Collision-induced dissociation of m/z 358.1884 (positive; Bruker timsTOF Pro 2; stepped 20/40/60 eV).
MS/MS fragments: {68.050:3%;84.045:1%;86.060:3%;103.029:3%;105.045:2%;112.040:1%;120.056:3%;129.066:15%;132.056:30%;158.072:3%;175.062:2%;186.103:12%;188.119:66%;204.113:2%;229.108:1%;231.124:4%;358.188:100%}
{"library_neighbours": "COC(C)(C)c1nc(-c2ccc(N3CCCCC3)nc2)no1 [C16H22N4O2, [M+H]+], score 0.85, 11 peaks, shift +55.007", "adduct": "[M+H]+", "formula": "C18H23N5O3", "smiles": "CC(=O)N1CC(O)CC1c1nc(-c2ccnc(N3CCCCC3)c2)no1"}
